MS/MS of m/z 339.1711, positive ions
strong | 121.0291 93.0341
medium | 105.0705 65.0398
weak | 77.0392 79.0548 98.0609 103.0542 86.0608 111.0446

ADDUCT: [M+H]+
CANDIDATE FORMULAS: C20H22N2O3 (+2.3 ppm), C10H20F2N8O3 (+3.5 ppm), C10H20F6N6 (-4.6 ppm); 45 CHNOPSFCl formulas within 10 ppm
FORMULA: C20H22N2O3
FRAGMENTS: 121.0291 C7H5O2+, 105.0705 C8H9+, 93.0341 C6H5O+, 77.0392 C6H5+, 65.0398 C5H5+
DIAGNOSTIC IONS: 77.0392 = phenyl
GROUPS: amide, benzene ring, pyrrolidine
SMILES: CC(Oc1ccc(C(=O)N2CCC(C(N)=O)C2)cc1)c1ccccc1
INSTRUMENT: Bruker timsTOF Pro 2
COLLISION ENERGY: 60 eV
CCS: 187.9
